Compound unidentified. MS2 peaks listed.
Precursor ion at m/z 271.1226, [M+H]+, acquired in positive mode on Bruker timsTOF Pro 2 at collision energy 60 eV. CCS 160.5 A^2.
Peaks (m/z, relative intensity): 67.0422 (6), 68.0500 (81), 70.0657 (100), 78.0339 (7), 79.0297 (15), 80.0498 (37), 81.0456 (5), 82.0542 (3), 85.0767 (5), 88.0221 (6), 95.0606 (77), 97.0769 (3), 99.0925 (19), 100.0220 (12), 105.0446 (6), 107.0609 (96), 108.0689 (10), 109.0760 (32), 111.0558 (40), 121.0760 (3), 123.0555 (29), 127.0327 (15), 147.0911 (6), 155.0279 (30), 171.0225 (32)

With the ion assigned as [M+H]+, the free molecule has mass 271.1226 - 1.0073 = 270.1153.
Got 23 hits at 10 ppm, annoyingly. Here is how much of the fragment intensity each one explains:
C11H18N4O2S +1.0 ppm, 100%
C16H15FN2O -5.6 ppm, 90%
C13H19ClN2O2 +6.7 ppm, 90%
C12H19N2O3P +7.4 ppm, 90%
The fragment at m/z 127.0327 argues against C16H15FN2O, since only C11H18N4O2S gives a fit, namely C5H7N2S+.
Formula C11H18N4O2S matches the most product ion signal (+1.0 ppm, 5 rings plus double bonds).
Top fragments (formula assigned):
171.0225 C6H7N2O2S+, loss of C5H12N2
109.0760 C6H9N2+, loss of C5H10N2O2S
107.0609 C6H7N2+, loss of C5H12N2O2S
95.0606 C5H7N2+, loss of C6H12N2O2S
80.0498 C5H6N+, loss of C6H13N3O2S
70.0657 C4H8N+, loss of C7H11N3O2S; pyrrolinium (proline/pyrrolidine immonium)
68.0500 C4H6N+, loss of C7H13N3O2S
For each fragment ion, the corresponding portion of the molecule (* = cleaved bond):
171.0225 *S(=O)(=O)c1cnc2n1CCC2
109.0760 *c1cnc2n1CCC2
107.0609 *c1cnc2n1CCC2
70.0657 *C1CCNC1
In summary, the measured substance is CN(C1CCNC1)S(=O)(=O)c1cnc2n1CCC2, of composition C11H18N4O2S.
